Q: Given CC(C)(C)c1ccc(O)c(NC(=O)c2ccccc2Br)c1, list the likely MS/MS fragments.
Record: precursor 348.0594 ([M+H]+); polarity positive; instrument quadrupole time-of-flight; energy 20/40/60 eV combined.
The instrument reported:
mz,intensity,formula
182.944,100,C7H4BrO+
154.949,35,C6H4Br+
291.997,33,C13H11BrNO2+
348.059,14,C17H19BrNO2+
76.031,3,C6H4+
75.023,2,C6H3+
CCS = 174.0
